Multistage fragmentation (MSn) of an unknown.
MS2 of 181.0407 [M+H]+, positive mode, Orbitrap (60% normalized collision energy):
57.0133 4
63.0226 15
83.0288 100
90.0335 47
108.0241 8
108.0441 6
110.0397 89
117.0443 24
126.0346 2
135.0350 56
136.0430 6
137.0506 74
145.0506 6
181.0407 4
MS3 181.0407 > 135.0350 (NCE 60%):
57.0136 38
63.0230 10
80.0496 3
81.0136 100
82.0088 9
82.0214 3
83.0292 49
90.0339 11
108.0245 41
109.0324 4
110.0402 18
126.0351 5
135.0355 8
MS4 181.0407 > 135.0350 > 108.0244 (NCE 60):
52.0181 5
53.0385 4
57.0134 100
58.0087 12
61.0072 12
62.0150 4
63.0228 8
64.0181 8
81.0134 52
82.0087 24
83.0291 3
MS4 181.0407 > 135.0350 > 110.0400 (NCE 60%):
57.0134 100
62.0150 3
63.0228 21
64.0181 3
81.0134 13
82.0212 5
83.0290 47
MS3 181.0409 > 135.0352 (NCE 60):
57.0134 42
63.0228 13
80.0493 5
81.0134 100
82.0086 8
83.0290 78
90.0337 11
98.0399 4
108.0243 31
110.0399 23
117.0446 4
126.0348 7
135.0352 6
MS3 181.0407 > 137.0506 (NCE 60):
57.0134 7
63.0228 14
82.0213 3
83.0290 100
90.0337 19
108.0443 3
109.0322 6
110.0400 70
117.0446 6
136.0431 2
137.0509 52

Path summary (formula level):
C8H6FN2O2+ -(CH2O2)-> C7H4FN2+ -(CHN)-> C6H3FN+
C8H6FN2O2+ -(CO2)-> C7H6FN2+
Neutral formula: C8H5FN2O2
SMILES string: n1c[nH]c2cc(F)c(C(=O)O)cc12
Identified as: 5-fluoro-1H-1,3-benzodiazole-6-carboxylic acid
